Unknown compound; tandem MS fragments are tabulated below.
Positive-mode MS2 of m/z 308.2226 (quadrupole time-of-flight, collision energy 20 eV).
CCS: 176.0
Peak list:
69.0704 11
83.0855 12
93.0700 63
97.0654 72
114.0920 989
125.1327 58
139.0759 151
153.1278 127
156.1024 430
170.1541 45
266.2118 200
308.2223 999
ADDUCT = [M+H-NH3]+
FORMULA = C18H32N2O3
SMILES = CC1(C)CCCC(CC(=O)NC(CC(N)=O)C2CCOCC2)C1
